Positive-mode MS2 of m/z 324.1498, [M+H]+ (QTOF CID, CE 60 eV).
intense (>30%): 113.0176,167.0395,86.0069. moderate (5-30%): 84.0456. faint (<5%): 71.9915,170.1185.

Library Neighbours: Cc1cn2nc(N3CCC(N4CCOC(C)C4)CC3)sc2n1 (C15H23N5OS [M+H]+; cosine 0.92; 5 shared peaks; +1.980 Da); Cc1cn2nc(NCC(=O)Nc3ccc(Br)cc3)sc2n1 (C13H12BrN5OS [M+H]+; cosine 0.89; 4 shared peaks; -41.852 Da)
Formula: C14H21N5O2S
Fragments: 167.0395 C6H7N4S+; 84.0456 C4H6NO+
Groups: amide, morpholine, imidazole
Smiles: N1(C(=O)CCNc2nn3cc(C)nc3s2)CC(C)OC(C)C1
